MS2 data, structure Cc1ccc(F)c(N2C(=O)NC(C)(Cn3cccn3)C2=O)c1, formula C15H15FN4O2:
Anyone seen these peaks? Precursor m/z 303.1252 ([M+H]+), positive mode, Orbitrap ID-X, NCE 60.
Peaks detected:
[[54.034,554] [C3H4N+]  [56.049,435] [C3H6N+]  [69.044,336] [C3H5N2+]  [80.049,999]  [81.044,386] [C4H5N2+]  [82.028,546] [C4H4NO+]  [97.045,119] [C6H6F+]  [100.039,118] [C4H6NO2+]  [107.060,732] [C6H7N2+]  [108.055,207] [C5H6N3+]  [124.055,369] [C7H7FN+]  [150.066,868] [C7H8N3O+]]
